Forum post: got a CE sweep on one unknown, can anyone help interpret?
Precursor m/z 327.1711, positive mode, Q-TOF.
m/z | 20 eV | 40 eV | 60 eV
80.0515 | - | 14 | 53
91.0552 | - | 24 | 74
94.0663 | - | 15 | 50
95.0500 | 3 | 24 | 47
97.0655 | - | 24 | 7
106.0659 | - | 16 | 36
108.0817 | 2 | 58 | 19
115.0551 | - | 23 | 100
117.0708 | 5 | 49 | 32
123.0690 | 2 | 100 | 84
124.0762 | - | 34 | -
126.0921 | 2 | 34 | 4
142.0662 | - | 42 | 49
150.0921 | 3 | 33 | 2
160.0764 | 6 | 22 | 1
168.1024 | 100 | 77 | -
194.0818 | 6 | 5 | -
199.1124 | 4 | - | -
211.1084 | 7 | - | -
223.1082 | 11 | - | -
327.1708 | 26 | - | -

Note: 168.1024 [C9H14NO2+] is the top peak at low CE, replaced by 115.0551 [C9H7+] once the energy is high.
Question: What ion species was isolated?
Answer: [M+H]+
Question: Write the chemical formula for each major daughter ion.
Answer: 223.1082 C11H15N2O3+, 168.1024 C9H14NO2+, 160.0764 C10H10NO+, 150.0921 C9H12NO+, 142.0662 C10H8N+, 126.0921 C7H12NO+, 123.0690 C7H9NO+, 117.0708 C9H9+
Question: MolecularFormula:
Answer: C19H22N2O3
Question: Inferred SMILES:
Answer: N(CC1Cc2ccccc21)C(=O)N1CCOC(c2ccc(C)o2)C1
